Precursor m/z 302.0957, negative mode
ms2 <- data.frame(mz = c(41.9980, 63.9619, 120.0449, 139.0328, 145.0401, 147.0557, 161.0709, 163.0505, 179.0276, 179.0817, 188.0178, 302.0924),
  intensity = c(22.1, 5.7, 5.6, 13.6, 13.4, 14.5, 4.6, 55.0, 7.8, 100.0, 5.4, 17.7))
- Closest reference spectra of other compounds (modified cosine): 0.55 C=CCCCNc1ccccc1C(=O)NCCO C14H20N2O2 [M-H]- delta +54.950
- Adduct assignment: [M-H]-
- Candidate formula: C15H17N3O2S
- What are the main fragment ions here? 179.0817 C9H11N2O2-, 163.0505 C8H7N2O2-, 41.9980 CNO-
- Substructure-indicative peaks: 41.9980 = cyanate
- Molecular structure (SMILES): COc1ccccc1NCC(=O)NN=Cc1sccc1C
- Instrument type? Orbitrap ID-X
- Collision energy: NCE 30
